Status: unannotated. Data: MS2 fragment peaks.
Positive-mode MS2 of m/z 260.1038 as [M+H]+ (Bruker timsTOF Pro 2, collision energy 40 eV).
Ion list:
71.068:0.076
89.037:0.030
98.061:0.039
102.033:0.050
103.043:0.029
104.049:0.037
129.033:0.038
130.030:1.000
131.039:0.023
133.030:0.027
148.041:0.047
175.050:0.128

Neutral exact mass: 259.0957. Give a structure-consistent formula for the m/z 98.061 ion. C5H8NO+. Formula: C13H13N3O3. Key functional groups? amide; benzene ring. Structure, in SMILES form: O=C(Cn1[nH]c(=O)c2ccccc2c1=O)NC1CC1.
